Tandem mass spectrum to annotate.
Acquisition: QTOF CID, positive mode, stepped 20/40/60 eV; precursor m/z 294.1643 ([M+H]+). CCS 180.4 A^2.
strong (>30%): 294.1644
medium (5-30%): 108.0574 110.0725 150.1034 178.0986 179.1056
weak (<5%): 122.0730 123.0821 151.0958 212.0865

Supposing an [M+H]+ ion, M works out to 294.1643 - 1.0073 = 293.1570 Da.
10 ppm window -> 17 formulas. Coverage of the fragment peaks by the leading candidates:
C12H24FN3O2S -1.0 ppm, 90%
C15H23N3OS +2.9 ppm, 94%
C14H28ClNOS -3.4 ppm, 94%
C17H24ClNO +8.1 ppm, 89%
Candidate C15H23N3OS preferred (+2.9 ppm, RDBE 6); candidates such as C14H28ClNOS achieve the same coverage only with more heteroatom kinds.
Annotated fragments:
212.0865 C9H14N3OS+, loss of C6H10
179.1056 C9H13N3O+, loss of C6H11S
178.0986 C9H12N3O+, loss of C6H12S
150.1034 C8H12N3+, loss of C7H12OS
110.0725 C5H8N3+, loss of C10H16OS
Bond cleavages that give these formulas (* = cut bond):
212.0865 *SC1CCCN(c2cnn(C)c2)C1=O
179.1056 *C1CCCN(c2cnn(C)c2)C1=O
178.0986 *C1CCCN(c2cnn(C)c2)C1=O
110.0725 *CN(*)c1cnn(C)c1
Final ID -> Cn1cc(N2CCCC(SCCC3CCC3)C2=O)cn1 | C15H23N3OS
